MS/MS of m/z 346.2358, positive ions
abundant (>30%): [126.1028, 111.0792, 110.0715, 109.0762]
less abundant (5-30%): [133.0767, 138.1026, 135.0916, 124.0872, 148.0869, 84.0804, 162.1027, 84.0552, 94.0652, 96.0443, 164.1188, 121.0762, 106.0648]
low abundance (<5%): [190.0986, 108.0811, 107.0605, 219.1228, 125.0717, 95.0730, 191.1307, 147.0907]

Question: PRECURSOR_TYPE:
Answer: [M+H]+
Question: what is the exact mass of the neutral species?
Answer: 345.2277
Question: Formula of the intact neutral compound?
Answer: C17H27N7O
Question: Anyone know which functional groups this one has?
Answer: lactam, secondary amine, pyrazole
Question: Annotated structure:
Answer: Cn1ncc(C2C(NCc3nnc(C(C)C)n3C)CC(=O)N2C)c1C
Question: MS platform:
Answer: Bruker timsTOF Pro 2
Question: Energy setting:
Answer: 60 eV
Question: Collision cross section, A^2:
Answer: 185.3
